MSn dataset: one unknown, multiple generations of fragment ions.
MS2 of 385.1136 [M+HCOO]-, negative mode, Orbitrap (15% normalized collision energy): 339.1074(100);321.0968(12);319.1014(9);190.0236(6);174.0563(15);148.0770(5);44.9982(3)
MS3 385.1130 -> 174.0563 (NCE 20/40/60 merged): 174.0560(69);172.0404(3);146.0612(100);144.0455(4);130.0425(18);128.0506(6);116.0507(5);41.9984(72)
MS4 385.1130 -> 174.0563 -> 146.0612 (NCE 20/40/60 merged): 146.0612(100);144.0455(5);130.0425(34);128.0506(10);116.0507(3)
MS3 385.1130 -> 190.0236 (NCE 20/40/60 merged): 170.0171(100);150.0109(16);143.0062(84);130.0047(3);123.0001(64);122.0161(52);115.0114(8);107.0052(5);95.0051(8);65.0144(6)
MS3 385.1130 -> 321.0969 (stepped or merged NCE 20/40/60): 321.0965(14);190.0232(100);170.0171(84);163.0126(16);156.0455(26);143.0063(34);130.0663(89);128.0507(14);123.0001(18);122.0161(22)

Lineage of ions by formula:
C16H16F3N4O4- -(C6H8F3N3O2)-> C10H8NO2- -(CO)-> C9H8NO-
C16H16F3N4O4- -(C10H13NO3)-> C6H3F3N3O-
C16H16F3N4O4- -(CH4O3)-> C15H12F3N4O-
formula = C15H15F3N4O2
smiles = O=C(Nc1cnn(CC(F)(F)F)c1)NC1c2ccccc2CC1O
